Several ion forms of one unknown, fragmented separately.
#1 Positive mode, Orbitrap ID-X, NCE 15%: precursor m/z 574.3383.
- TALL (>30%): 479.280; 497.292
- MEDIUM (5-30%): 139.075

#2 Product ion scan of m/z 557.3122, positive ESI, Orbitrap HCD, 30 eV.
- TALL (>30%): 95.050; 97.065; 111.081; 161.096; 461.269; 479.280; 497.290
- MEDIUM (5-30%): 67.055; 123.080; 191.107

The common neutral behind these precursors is 556.3045 from 574.3383 as [M+NH4]+, 556.3049 from 557.3122 as [M+H]+.
Q: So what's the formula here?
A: C32H44O8
Q: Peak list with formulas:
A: from the [M+NH4]+ precursor, 497.292 C30H41O6+; 479.280 C30H39O5+; 139.075 C8H11O2+
Q: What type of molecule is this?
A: Lipids and lipid-like molecules > Steroids and steroid derivatives > Cucurbitacins
Q: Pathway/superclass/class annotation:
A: Terpenoids > Triterpenoids > Cucurbitane triterpenoids
Q: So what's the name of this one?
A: Cucurbitacin E
Q: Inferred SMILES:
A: CC(=O)OC(C)(C)C=CC(=O)C(C)(O)C1C(O)CC2(C)C3CC=C4C(C=C(O)C(=O)C4(C)C)C3(C)C(=O)CC12C
Q: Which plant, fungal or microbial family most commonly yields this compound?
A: Cucurbitaceae
